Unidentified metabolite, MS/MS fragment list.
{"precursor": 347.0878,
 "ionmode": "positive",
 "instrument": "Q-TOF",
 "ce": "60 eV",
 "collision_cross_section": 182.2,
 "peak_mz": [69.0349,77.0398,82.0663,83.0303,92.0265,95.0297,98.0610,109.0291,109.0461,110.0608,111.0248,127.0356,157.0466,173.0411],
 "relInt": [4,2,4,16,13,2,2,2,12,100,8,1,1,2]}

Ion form [M+H]+; neutral M computed as 347.0878 - 1.0073 = 346.0805.
Of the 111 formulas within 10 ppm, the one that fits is C14H16F2N2O4S (+1.8 ppm, RDBE 7).
Diagnostic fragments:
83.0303 C2H5F2O+, loss of C12H12N2O3S
82.0663 C5H8N+, loss of C9H9F2NO4S
Final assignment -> 4-(2,2-difluoroethoxy)-N-[(4,5-dimethyl-1,3-oxazol-2-yl)methyl]benzene-1-sulfonamide, C14H16F2N2O4S, Cc1nc(CNS(=O)(=O)c2ccc(OCC(F)F)cc2)oc1C
